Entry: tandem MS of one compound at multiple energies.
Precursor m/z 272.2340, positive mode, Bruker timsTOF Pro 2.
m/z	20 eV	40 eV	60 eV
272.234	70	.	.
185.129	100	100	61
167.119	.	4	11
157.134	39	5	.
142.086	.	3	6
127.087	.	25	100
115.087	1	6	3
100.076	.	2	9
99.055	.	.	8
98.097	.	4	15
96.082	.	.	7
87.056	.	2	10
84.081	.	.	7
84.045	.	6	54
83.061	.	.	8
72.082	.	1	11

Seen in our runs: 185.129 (C9H17N2O2+) tops the low-energy scan, 127.087 (C6H11N2O+) tops the high-energy scan.
Adduct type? [M+H]+
What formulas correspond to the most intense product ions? 185.129 C9H17N2O2+, 167.119 C9H15N2O+, 157.134 C8H17N2O+, 127.087 C6H11N2O+, 98.097 C6H12N+, 87.056 C3H7N2O+, 84.045 C4H6NO+, 72.082 C4H10N+
Which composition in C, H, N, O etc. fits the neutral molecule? C14H29N3O2
Putative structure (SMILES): CCN(CCNC(=O)N1CC(C)OC(C)C1)C(C)C
